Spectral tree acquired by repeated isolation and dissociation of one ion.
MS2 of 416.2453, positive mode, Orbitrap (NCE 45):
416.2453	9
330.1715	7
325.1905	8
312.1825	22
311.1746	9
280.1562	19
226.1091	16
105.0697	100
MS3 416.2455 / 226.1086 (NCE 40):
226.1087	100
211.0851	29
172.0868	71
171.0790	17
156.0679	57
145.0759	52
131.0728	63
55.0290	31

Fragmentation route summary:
C25H30N5O+, minus C13H18O gives C12H12N5+
Which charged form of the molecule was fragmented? [M+H]+. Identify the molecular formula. C25H29N5O. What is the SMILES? c12ccccc1n(C)cc2-c1nnc(N2CCC(COC)C2)n1CCc1ccccc1.
